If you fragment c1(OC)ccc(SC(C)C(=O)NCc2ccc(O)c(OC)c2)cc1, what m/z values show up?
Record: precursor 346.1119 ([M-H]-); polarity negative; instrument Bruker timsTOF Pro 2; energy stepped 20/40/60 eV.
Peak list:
123.9987 (229) [C6H4OS-], 134.0248 (36) [C7H4NO2-], 137.0058 (21) [C7H5OS-], 139.0220 (136) [C7H7OS-], 195.0360 (73) [C9H9NO2S-],
210.0592 (999) [C10H12NO2S-]
CCS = 177.0
